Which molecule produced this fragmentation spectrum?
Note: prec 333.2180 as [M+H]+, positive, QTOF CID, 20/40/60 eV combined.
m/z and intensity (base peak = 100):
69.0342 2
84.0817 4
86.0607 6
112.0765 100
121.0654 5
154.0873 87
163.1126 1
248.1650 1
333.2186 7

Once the [M+H]+ adduct is accounted for, M = 333.2180 - 1.0073 = 332.2107 Da.
10 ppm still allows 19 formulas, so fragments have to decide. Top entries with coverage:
C12H28N8OS +0.1 ppm, 99%
C19H28N2O3 +2.2 ppm, 100%
C13H29N6O2P +5.3 ppm, 100%
C12H25FN8O2 +6.8 ppm, 100%
Equal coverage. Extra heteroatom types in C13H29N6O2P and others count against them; C19H28N2O3 stands (+2.2 ppm, RDBE 7).
Sub-formulas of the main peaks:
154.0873 C8H12NO2+, loss of C11H17NO
121.0654 C8H9O+, loss of C11H20N2O2
112.0765 C6H10NO+, loss of C13H19NO2
86.0607 C4H8NO+, loss of C15H21NO2
84.0817 C5H10N+, loss of C14H19NO3
Interpreted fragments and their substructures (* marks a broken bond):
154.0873 *C(=O)CC(C)N1CCCC1=O
112.0765 *C(C)N1CCCC1=O
86.0607 *N1CCCC1=O
Confirmed: c1cc(OC(C)C)ccc1CCNC(=O)CC(C)N1CCCC1=O (C19H28N2O3).
